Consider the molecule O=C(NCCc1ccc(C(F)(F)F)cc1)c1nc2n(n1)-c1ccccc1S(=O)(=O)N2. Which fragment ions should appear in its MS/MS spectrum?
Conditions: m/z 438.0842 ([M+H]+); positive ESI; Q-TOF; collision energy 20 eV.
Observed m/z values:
153.0516 (69)
223.0293 (100)
249.0087 (721)
267.0189 (67)
378.0666 (85)
398.0728 (125)
418.0801 (52)
438.0856 (999)
Ion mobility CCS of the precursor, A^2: 196.8
